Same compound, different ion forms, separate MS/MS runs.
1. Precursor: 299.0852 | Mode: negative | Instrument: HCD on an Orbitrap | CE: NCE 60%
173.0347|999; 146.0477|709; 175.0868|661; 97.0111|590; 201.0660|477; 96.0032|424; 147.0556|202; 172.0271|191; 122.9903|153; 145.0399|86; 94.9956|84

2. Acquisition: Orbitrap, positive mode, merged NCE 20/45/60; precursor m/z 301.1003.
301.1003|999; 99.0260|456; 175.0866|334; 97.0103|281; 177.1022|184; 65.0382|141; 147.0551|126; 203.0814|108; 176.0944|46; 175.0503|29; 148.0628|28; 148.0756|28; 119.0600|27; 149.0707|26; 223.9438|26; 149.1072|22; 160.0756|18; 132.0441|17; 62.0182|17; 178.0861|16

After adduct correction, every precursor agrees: 300.0925 from 299.0852 as [M-H]-; 300.0930 from 301.1003 as [M+H]+.
Q: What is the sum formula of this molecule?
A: C16H16N2O2S
Q: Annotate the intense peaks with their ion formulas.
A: from the [M+H]+ precursor, 177.1022 C10H13N2O+, 175.0866 C10H11N2O+, 147.0551 C8H7N2O+, 99.0260 C5H7S+, 97.0103 C5H5S+
Q: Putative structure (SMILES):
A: CCN1C(=O)Cc2cc(NC(=O)Cc3cccs3)ccc21
